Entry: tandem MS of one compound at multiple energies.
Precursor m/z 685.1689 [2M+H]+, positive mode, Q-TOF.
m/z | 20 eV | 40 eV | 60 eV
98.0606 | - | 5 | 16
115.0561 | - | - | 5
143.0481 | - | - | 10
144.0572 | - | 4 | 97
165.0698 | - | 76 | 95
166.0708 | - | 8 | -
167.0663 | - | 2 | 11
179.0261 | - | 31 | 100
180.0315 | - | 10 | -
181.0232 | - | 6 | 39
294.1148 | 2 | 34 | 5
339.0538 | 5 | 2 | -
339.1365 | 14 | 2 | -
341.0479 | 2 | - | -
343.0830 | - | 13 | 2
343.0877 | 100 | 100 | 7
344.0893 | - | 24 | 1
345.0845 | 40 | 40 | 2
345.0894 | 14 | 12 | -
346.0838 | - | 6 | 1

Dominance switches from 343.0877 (C15H20ClN2O3S+) to 179.0261 (C10H8ClO+) across the collision energy range.
{"formula": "C15H19ClN2O3S", "smiles": "N1(C(=O)C2CC2c2ccc(Cl)cc2)CCC(NS(C)(=O)=O)C1"}
